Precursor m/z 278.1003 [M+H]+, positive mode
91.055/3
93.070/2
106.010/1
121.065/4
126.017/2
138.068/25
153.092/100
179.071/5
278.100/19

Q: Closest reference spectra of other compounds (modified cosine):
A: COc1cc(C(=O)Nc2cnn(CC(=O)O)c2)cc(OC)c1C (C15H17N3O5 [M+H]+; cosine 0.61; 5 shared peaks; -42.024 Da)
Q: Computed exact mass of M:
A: 277.0926
Q: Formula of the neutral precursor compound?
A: C12H14F3NO3
Q: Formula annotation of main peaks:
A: 179.071 C10H11O3+; 153.092 C9H13O2+; 138.068 C8H10O2+
Q: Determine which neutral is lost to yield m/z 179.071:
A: C2H4F3N
Q: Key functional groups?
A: amide; methoxy; benzene ring; trifluoromethyl
Q: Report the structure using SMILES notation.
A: COc1cc(C(=O)NCC(F)(F)F)cc(OC)c1C
Q: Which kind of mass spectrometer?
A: Bruker timsTOF Pro 2
Q: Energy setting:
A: 20 eV
Q: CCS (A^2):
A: 159.2
